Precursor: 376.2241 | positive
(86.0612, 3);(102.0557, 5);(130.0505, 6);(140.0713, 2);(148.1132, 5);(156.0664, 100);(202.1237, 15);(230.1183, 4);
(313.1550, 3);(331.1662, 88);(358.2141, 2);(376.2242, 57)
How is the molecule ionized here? [M+H]+. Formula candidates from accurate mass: C13H26F5N7 (-0.4 ppm), C20H29N3O4 (+2.7 ppm), C14H31F2N3O6 (-3.4 ppm), C14H30N7O3P (+5.5 ppm); 40 CHNOPSFCl formulas within 10 ppm. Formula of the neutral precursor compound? C20H29N3O4. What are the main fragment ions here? 331.1662 C18H23N2O4+, 202.1237 C13H16NO+, 156.0664 C7H10NO3+, 148.1132 C10H14N+, 130.0505 C5H8NO3+. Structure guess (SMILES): C1C(C(=O)N(CCN(C)C)CC(=O)O)CC(=O)N1c1c(C)cc(C)cc1C. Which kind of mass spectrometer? Bruker timsTOF Pro 2. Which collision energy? 20/40/60 eV combined. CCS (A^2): 195.7.
